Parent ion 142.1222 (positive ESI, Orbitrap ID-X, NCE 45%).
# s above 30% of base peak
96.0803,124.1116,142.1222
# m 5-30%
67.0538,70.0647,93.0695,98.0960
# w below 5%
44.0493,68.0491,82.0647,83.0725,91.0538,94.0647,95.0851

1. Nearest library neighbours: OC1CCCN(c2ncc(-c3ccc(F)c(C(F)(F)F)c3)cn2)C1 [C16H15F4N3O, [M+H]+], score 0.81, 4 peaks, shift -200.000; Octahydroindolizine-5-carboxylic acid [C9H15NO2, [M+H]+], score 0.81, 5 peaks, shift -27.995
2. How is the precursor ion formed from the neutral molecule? [M+H]+
3. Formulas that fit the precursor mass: C8H15NO (-3.1 ppm)
4. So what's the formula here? C8H15NO
5. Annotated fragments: 124.1116 C8H14N+, 96.0803 C6H10N+, 67.0538 C5H7+
6. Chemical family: Tropane alkaloids
7. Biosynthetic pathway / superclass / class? Alkaloids / Ornithine alkaloids / Tropane alkaloids
8. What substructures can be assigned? alcohol; tertiary amine; piperidine; pyrrolidine
9. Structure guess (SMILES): CN1C2CCC1CC(O)C2
10. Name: Tropine
11. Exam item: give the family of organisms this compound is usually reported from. Solanaceae
